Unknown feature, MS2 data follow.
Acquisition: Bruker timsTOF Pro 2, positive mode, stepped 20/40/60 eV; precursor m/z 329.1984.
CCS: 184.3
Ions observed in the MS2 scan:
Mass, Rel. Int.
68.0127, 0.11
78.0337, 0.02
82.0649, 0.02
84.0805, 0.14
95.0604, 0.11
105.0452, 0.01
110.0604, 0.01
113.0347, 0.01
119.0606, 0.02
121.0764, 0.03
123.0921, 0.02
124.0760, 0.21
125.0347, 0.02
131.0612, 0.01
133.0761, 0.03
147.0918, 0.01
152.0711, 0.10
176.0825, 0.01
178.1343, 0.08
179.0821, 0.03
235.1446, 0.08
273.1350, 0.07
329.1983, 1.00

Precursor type [M+H]+; M(neutral) = 329.1984 - 1.0073 = 328.1911 Da.
Mass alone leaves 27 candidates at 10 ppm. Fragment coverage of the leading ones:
C15H25FN4O3 +0.2 ppm, 92%
C16H29N2O3P -1.4 ppm, 92%
C18H24N4O2 +3.6 ppm, 100%
C15H28N4O2S -6.6 ppm, 92%
C11H21FN10O +8.3 ppm, 89%
Formula C18H24N4O2 matches the most product ion signal (+3.6 ppm, 9 rings plus double bonds).
Proposed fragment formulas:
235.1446 C13H19N2O2+, loss of C5H6N2
178.1343 C10H16N3+, loss of C8H9NO2
152.0711 C8H10NO2+, loss of C10H15N3
124.0760 C7H10NO+, loss of C11H15N3O
95.0604 C5H7N2+, loss of C13H18N2O2
84.0805 C5H10N+, loss of C13H15N3O2; tetrahydropyridinium (piperidine type)
68.0127 C3H2NO+, loss of C15H23N3O
Hence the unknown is CCC(C)c1cc(C(=O)N2CCC(Nc3cccnc3)CC2)on1, corresponding to C18H24N4O2.
